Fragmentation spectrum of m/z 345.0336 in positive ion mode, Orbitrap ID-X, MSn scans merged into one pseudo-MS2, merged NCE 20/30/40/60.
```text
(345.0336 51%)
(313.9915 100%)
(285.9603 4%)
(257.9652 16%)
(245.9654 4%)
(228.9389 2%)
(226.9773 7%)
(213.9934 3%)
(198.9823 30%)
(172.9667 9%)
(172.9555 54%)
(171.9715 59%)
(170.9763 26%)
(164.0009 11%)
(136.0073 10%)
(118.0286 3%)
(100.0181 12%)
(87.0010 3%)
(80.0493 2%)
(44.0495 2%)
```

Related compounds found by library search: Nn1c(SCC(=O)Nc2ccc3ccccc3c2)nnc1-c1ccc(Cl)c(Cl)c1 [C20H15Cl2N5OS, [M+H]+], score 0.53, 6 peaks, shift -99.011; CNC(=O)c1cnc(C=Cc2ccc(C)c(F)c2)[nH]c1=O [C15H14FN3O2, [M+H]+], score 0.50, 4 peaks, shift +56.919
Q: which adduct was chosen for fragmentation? [M+H]+
Calc. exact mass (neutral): 344.0265
From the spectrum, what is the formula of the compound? C13H14Cl2N4OS
Fragmentation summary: 313.9915 C12H10Cl2N3OS+; 285.9603 C10H6Cl2N3OS+; 257.9652 C9H6Cl2N3S+; 245.9654 C8H6Cl2N3S+; 213.9934 C8H6Cl2N3+
Resolved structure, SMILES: c1c(Cl)ccc(-c2nnc(SCC(=O)NC)n2CC)c1Cl
